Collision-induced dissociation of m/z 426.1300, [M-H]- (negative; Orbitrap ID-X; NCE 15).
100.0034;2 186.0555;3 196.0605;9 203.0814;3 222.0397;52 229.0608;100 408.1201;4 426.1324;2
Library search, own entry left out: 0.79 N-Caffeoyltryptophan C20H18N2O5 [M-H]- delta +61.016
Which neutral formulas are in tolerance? C21H21N3O7 (-1.6 ppm), C12H20F3N9O3S (+2.5 ppm), C21H27ClFNO3S (-2.7 ppm); 98 CHNOPSFCl formulas within 5 ppm
Give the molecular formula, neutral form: C21H21N3O7
Which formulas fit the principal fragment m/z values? 408.1201 C21H18N3O6-; 229.0608 C12H9N2O3-; 222.0397 C10H8NO5-; 196.0605 C9H10NO4-
Class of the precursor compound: Organic acids and derivatives > Carboxylic acids and derivatives
Functional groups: carboxylic acid; methoxy; urea; benzene ring; indole
Please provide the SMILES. COc1cc(NC(=O)NC(Cc2c[nH]c3ccccc23)C(=O)O)c(C(=O)O)cc1OC
